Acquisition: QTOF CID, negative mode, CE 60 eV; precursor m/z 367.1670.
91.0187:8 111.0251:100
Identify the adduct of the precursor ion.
[M+HCOO]-
Candidate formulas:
C17H23FN2O3 (-1.5 ppm), C15H28FO4P (-6.6 ppm), C13H19FN8O (+6.9 ppm), C17H26N2O2S (-8.4 ppm); 28 CHNOPSFCl formulas within 10 ppm
Molecular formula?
C17H23FN2O3
Putative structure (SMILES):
CCNC(=O)C1(NC(=O)CCOc2ccc(F)cc2)CCCC1
